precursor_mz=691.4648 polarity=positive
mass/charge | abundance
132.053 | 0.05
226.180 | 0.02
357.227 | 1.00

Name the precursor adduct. [2M+Na]+. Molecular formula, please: C18H30N4O2. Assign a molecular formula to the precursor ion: C36H60N8NaO4+. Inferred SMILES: COC1CC(c2nnc3n2CCC3)N(CC2(O)CCC(C)CC2)C1. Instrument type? Bruker timsTOF Pro 2. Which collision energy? 60 eV. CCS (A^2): 264.4.
